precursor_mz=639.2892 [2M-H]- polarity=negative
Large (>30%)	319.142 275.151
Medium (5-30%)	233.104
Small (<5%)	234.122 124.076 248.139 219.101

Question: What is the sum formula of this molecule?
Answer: C15H20N4O4
Question: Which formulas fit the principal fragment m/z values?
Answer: 319.142 C15H19N4O4-; 275.151 C14H19N4O2-; 233.104 C11H13N4O2-
Question: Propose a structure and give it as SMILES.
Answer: c1(C)onc(C)c1C(C)C(=O)Nc1cnn(C(C)(C)C(=O)O)c1
Question: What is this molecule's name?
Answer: 2-{4-[2-(3,5-dimethyl-1,2-oxazol-4-yl)propanamido]-1H-pyrazol-1-yl}-2-methylpropanoic acid
Question: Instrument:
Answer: Bruker timsTOF Pro 2
Question: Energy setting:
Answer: 40 eV
Question: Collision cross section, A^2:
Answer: 262.1
